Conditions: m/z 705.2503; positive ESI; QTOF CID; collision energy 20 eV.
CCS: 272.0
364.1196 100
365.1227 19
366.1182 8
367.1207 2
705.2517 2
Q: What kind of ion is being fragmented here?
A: [2M+Na]+
Q: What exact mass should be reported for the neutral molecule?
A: 341.1297
Q: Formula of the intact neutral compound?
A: C16H23NO5S
Q: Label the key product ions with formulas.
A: 364.1196 C16H23NNaO5S+
